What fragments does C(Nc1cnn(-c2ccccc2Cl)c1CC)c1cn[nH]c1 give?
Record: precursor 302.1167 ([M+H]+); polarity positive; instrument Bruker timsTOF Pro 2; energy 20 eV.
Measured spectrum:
strong (>30%): 205.0533 [C11H10ClN2+] 222.0798 [C11H13ClN3+] 302.1171 [C15H17ClN5+]
medium (5-30%): 81.0448 [C4H5N2+] 148.0877 175.0981 [C9H11N4+]
Ion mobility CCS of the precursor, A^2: 169.8
